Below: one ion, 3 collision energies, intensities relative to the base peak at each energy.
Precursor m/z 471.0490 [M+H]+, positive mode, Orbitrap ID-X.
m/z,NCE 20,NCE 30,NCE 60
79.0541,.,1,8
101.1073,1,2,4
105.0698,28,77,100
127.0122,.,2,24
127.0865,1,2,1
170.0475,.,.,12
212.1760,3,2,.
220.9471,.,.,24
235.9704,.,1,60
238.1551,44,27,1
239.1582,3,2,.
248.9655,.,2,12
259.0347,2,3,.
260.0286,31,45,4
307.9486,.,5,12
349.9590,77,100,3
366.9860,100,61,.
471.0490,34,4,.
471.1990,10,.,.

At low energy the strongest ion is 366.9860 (C13H12BrN4O2S+), but at high energy 105.0698 (C8H9+) outgrows it.
{"fragments": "366.9860 C13H12BrN4O2S+; 349.9590 C13H9BrN3O2S+; 307.9486 C11H7BrN3OS+; 105.0698 C8H9+", "formula": "C21H19BrN4O2S", "smiles": "CC(NC(=O)CSc1nnc(-c2cc3cc(Br)ccc3o2)n1C)c1ccccc1"}
